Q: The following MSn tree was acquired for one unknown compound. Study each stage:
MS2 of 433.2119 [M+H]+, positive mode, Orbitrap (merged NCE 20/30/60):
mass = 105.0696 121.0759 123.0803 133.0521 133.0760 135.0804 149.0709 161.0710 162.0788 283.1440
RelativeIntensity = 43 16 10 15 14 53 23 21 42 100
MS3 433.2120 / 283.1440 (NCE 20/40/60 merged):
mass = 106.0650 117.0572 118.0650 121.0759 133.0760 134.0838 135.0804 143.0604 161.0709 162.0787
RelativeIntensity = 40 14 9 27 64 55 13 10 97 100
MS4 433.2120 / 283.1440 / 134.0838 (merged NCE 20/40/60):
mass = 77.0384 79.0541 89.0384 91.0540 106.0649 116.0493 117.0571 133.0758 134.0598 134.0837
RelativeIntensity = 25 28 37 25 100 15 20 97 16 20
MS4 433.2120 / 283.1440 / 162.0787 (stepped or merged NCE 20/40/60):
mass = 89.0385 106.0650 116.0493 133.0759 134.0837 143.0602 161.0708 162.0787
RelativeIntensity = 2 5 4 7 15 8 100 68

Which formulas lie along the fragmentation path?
C26H29N2O4+, minus C9H10O2 gives C17H19N2O2+, minus C9H9O2 gives C8H10N2+
C26H29N2O4+, minus C9H10O2 gives C17H19N2O2+, minus C8H9O gives C9H10N2O+
{"formula": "C26H28N2O4", "smiles": "Cc1cccc(C)c1OCC(=O)Nc1cccc(NC(=O)COc2c(C)cccc2C)c1", "name": "2-(2,6-dimethylphenoxy)-N-(3-{[(2,6-dimethylphenoxy)acetyl]amino}phenyl)acetamide"}
